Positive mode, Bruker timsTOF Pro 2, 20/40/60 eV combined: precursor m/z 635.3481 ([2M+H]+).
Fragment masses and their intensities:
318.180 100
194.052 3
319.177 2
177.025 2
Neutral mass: 317.1715. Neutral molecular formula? C15H22F3N3O. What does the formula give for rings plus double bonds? 5. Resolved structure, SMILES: CC1(C)CCCC1CCNC(=O)c1cnn(CC(F)(F)F)c1.
